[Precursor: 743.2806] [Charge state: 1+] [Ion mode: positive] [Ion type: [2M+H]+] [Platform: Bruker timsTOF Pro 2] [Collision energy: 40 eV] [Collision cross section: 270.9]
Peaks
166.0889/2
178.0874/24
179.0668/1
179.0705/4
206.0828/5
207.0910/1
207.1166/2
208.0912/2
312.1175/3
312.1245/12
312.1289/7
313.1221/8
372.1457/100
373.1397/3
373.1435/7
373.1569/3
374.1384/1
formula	C20H21NO6
groups	ester; amide; methoxy; benzene ring
smiles	COC(=O)Cc1ccc(OCC(=O)Nc2ccc3c(c2)OCCCO3)cc1
